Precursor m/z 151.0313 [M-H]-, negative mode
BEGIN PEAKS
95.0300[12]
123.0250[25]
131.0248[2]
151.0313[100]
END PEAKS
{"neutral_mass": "152.0386", "formula": "C7H5FN2O", "groups": "benzene ring; pyrazole; aryl fluoride", "smiles": "O=c1[nH][nH]c2cc(F)ccc12", "name": "6-Fluoro-1H-indazol-3(2H)-one", "instrument": "Orbitrap ID-X", "collision_energy": "NCE 20"}
